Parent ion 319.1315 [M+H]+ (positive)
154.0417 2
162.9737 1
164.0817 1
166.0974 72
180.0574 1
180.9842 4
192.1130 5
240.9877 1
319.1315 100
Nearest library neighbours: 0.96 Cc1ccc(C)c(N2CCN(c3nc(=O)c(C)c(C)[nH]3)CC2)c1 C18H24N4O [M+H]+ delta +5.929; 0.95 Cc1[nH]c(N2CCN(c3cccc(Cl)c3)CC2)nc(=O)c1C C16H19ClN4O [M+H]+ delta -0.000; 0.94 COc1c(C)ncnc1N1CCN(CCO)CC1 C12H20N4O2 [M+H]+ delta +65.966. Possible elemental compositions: C16H18F4O2 (-0.2 ppm), C16H19ClN4O (-1.6 ppm), C11H16F2N6O3 (-3.1 ppm), C13H19F5O3 (-3.8 ppm); 29 CHNOPSFCl formulas within 5 ppm. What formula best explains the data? C16H19ClN4O. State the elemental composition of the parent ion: C16H20ClN4O+. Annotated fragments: 192.1130 C10H14N3O+; 166.0974 C8H12N3O+. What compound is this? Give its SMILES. CCc1cc(=O)nc(N2CCN(c3ccccc3Cl)CC2)[nH]1. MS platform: Orbitrap ID-X. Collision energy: NCE 20.
